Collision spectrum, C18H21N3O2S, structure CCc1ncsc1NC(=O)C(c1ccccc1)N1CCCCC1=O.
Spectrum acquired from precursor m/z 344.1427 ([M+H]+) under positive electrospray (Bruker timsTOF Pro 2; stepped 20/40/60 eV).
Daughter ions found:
82.0661 (int. 11.9) <C5H8N+>
91.0548 (int. 30.6) <C7H7+>
102.0378 (int. 3.1)
104.0503 (int. 3.3) <C7H6N+>
116.0500 (int. 3.5) <C8H6N+>
117.0706 (int. 6.5) <C9H9+>
129.0488 (int. 35.3) <C5H9N2S+>
143.0860 (int. 3.6) <C11H11+>
145.1018 (int. 3.0) <C11H13+>
148.0222 (int. 6.0)
160.1129 (int. 13.5) <C11H14N+>
188.1078 (int. 100.0) <C12H14NO+>
216.1027 (int. 96.9) <C13H14NO2+>
217.0802 (int. 60.4) <C12H13N2S+>
245.0752 (int. 3.2) <C13H13N2OS+>
344.1434 (int. 38.7) <C18H22N3O2S+>
Ion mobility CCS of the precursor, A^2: 182.2
